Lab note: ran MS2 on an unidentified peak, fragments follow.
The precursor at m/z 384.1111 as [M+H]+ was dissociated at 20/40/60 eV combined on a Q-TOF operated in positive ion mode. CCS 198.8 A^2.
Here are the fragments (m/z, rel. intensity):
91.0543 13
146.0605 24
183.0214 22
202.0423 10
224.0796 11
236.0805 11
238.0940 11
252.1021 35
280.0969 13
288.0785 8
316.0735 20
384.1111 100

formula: C20H18ClN3O3
smiles: O=C(Cc1cc(Cl)c2c(c1)OCCO2)Nc1cccc(Cn2ccnc2)c1
